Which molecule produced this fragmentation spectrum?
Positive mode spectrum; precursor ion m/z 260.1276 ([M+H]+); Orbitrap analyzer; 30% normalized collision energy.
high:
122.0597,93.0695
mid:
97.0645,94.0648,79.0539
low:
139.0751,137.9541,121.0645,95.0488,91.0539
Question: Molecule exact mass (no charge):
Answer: 259.1208
Question: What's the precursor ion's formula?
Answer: C15H18NO3+
Question: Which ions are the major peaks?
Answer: 122.0597 C7H8NO+; 121.0645 C8H9O+; 97.0645 C6H9O+; 94.0648 C6H8N+; 93.0695 C7H9+; 79.0539 C6H7+
Question: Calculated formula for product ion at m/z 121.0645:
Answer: C8H9O+
Question: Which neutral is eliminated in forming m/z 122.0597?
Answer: C8H10O2
Question: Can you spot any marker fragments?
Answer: 91.0539 = benzyl/tropylium
Question: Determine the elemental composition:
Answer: C15H17NO3
Question: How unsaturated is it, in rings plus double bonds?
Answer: 8
Question: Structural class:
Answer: Carboxylic acids and derivatives / Amino acids, peptides, and analogues
Question: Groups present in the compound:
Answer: carboxylic acid; aldehyde; aniline nitrogen; benzene ring
Question: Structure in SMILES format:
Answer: CC=CC=CC(CC(=O)O)Nc1ccc(C=O)cc1
